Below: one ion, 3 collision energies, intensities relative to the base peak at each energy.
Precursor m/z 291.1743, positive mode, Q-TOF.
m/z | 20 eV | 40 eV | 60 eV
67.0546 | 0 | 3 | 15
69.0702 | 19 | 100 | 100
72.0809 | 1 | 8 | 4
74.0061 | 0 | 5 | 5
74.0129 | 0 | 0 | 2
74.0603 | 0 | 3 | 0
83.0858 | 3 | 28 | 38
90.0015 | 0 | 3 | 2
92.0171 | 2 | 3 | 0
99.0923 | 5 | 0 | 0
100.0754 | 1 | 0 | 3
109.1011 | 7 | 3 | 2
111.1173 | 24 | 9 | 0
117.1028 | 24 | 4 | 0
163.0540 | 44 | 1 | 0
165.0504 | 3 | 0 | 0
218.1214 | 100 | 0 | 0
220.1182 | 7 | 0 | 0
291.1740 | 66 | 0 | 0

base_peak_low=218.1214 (C10H20NO2S+); base_peak_high=69.0702 (C5H9+)
Precursor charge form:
[M+H]+
Top-ranked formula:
C13H26N2O3S
Molecular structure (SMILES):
CCNC(=O)C(C)NS(=O)(=O)CCC1CCCCC1
Compound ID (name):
2-(2-cyclohexylethanesulfonamido)-N-ethylpropanamide
